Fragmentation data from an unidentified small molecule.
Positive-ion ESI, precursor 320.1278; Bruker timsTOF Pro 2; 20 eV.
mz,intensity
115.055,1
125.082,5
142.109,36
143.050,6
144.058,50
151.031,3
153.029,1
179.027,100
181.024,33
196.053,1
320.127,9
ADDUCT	[M+H]+
FORMULA	C15H18ClN5O
GROUPS	amide, benzene ring, aryl chloride
SMILES	CCCC(NC(=O)C1CC1c1cccc(Cl)c1)c1nnn[nH]1
